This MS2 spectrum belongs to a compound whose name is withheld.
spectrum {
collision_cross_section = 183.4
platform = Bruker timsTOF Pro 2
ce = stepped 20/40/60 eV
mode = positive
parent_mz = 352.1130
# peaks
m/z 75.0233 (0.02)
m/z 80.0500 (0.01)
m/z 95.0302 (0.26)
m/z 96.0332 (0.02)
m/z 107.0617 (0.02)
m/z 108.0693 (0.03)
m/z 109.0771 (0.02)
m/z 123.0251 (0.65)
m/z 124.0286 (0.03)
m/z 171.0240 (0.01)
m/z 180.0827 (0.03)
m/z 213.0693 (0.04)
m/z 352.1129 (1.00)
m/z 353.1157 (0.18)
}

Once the [M+H]+ adduct is accounted for, M = 352.1130 - 1.0073 = 351.1057 Da.
formula_candidates=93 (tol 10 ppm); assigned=C16H18FN3O3S; error=+1.2 ppm; rdbe=9
Sub-formulas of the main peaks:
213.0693 C9H13N2O2S+, loss of C7H6FNO
180.0827 C10H11FNO+, loss of C6H8N2O2S
123.0251 C7H4FO+, loss of C9H15N3O2S
95.0302 C6H4F+, loss of C10H15N3O3S
It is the C16H18FN3O3S compound drawn as Cn1cc(C2CS(=O)(=O)CCCN2C(=O)c2cccc(F)c2)cn1.
